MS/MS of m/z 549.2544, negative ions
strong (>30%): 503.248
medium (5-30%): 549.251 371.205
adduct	[M+HCOO]-
neutral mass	504.2571
formula	C24H40O11
fragments	503.248 C24H39O11-, 371.205 C19H31O7-
class	Lipids and lipid-like molecules > Fatty Acyls > Fatty acyl glycosides
np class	Terpenoids; Apocarotenoids; Apocarotenoids(ε-)
smiles	C(CC1C(C)=CC(=O)CC1(C)C)C(C)OC1OC(COC2OCC(O)C(O)C2O)C(O)C(O)C1O
name	2-Cyclohexen-1-one, 3,5,5-trimethyl-4-(3-((6-O-beta-D-xylopyranosyl-beta-D-glucopyranosyl)oxy)butyl)-
reported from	Salacia chinensis
instrument	Orbitrap ID-X
collision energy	NCE 15%
